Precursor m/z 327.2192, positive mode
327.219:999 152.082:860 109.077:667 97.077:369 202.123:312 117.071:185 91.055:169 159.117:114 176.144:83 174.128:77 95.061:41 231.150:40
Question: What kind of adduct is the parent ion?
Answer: [M+H]+
Question: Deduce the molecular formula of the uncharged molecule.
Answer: C19H26N4O
Question: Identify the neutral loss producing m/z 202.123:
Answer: C6H11N3
Question: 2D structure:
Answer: Cc1cc(CNC(=O)N2CC(C)(C)CC2c2ccccc2)n(C)n1
Question: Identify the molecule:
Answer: N-[(1,3-dimethyl-1H-pyrazol-5-yl)methyl]-4,4-dimethyl-2-phenylpyrrolidine-1-carboxamide
Question: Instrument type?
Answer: Bruker timsTOF Pro 2
Question: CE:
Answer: 20/40/60 eV combined
